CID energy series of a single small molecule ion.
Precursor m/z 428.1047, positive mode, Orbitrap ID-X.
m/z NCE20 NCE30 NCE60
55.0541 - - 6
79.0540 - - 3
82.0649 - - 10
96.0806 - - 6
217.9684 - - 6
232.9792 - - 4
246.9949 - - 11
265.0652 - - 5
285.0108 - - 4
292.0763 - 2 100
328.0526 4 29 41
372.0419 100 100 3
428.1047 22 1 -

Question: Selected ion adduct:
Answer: [M+H]+
Question: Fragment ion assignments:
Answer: 328.0526 C13H13Cl2FN5+, 292.0763 C13H12ClFN5+, 246.9949 C8H6Cl2FN4+
Question: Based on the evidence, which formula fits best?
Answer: C18H20Cl2FN5O2
Question: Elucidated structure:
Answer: CC(C)(C)OC(=O)N1C2CCC1CN(c1nc(Cl)nc3c(F)c(Cl)ncc13)C2
Question: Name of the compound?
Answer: TERT-BUTYL 3-(2,7-DICHLORO-8-FLUOROPYRIDO[4,3-D]PYRIMIDIN-4-YL)-3,8-DIAZABICYCLO[3.2.1]OCTANE-8-CARBOXYLATE
